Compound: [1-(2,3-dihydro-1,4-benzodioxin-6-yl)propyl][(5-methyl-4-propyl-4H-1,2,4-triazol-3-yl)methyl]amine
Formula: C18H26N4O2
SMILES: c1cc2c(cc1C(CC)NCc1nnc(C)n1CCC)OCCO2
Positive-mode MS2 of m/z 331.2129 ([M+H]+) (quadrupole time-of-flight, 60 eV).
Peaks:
149.0606 / 100%
84.0566 / 19%
123.0443 / 19%
136.0524 / 15%
77.0392 / 13%
121.0654 / 13%
105.0346 / 9%
96.0559 / 8%
91.0548 / 7%
103.0550 / 7%
162.0687 / 6%
138.1027 / 6%
126.1030 / 5%
105.0705 / 5%
177.0911 / 4%
93.0706 / 4%
131.0492 / 3%
80.0263 / 2%
79.0547 / 2%
155.1302 / 2%
